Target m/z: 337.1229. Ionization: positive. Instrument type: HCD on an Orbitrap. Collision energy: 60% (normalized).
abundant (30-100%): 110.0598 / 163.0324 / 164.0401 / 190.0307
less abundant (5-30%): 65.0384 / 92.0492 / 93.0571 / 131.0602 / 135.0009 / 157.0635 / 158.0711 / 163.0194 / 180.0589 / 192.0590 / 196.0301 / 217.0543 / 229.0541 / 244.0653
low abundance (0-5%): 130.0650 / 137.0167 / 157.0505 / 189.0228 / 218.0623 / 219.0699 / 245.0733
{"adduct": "[M+H]+", "formula": "C17H16N6S", "smiles": "CCc1nc(Nc2cnn(Cc3ccccn3)c2)c2ccsc2n1"}
